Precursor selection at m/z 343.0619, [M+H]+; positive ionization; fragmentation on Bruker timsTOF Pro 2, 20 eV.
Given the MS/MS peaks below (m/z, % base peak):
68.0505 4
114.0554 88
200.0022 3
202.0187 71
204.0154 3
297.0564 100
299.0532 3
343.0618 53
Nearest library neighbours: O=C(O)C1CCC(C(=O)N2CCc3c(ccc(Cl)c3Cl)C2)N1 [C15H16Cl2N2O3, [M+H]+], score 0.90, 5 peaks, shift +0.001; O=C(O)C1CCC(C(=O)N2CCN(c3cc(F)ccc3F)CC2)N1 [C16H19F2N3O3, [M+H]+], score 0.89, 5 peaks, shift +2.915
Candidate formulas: C13H14F4O4S (-0.8 ppm), C15H16Cl2N2O3 (+2.4 ppm), C11H16FO9P (+8.8 ppm); 126 CHNOPSFCl formulas within 10 ppm
Best-fit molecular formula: C15H16Cl2N2O3
Major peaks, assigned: 297.0564 C14H15Cl2N2O+, 202.0187 C9H10Cl2N+, 114.0554 C5H8NO2+
Deduced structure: O=C(O)C1CCC(C(=O)N2CCc3ccc(Cl)c(Cl)c3C2)N1
What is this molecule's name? (2S,5R)-5-(7,8-dichloro-1,2,3,4-tetrahydroisoquinoline-2-carbonyl)pyrrolidine-2-carboxylic acid
